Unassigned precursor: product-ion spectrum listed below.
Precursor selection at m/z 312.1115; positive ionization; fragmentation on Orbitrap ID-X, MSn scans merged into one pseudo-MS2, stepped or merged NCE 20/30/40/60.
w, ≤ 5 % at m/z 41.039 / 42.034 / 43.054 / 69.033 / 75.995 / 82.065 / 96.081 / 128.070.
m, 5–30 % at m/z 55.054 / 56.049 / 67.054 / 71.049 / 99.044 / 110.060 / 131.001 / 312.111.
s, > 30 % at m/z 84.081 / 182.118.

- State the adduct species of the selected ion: [M+H]+
- Composition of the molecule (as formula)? C14H18ClN3O3
- Tentative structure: O=C(C1CCCO1)N1CCC(Oc2ncc(Cl)cn2)CC1
